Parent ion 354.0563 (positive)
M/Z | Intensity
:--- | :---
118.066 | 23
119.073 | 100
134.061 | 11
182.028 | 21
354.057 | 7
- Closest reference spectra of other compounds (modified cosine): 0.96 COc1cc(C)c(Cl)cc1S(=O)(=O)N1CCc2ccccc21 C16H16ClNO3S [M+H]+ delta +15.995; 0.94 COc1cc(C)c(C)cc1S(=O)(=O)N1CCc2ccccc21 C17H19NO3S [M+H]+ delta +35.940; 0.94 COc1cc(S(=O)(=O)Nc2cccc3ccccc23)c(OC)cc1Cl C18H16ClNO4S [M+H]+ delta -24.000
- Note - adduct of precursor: [M+H]+
- State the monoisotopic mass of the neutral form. 353.0489
- Suggest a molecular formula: C16H16ClNO4S
- State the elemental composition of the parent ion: C16H17ClNO4S+
- Write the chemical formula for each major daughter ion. 182.028 C8H8NO2S+, 119.073 C8H9N+, 118.066 C8H8N+
- What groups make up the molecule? methoxy; aniline nitrogen; sulfonamide; benzene ring; aryl chloride
- What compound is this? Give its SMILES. COc1cc(S(=O)(=O)N2CCc3ccccc32)c(OC)cc1Cl
- Annotated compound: 1-(4-chloro-2,5-dimethoxybenzenesulfonyl)-2,3-dihydro-1H-indole
- Which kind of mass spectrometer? Bruker timsTOF Pro 2
- CE: 20 eV
- Collision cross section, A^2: 177.8
